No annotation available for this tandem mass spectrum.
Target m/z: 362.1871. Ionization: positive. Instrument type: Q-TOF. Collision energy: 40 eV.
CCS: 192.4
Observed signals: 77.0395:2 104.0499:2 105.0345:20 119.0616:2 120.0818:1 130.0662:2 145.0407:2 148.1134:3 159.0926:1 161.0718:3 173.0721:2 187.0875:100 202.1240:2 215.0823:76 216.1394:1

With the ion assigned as [M+H]+, the free molecule has mass 362.1871 - 1.0073 = 361.1798.
57 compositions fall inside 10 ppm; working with C22H23N3O2 (+2.2 ppm; RDBE 13).
The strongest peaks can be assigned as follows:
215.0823 C12H11N2O2+, loss of C10H13N
187.0875 C11H11N2O+, loss of C11H13NO
148.1134 C10H14N+, loss of C12H10N2O2
So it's Cc1cccc2c1N(C(=O)CCCc1nnc(-c3ccccc3)o1)CCC2, which fits C22H23N3O2.
